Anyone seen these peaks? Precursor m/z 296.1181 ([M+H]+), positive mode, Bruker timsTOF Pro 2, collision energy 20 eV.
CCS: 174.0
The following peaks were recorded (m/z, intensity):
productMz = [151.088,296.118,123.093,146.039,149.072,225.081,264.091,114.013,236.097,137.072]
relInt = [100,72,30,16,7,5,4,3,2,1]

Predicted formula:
C12H17N5O2S
Present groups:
amide; methoxy; pyrazole
Resolved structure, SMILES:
COCc1nsc(NC(=O)Cc2c(C)nn(C)c2C)n1
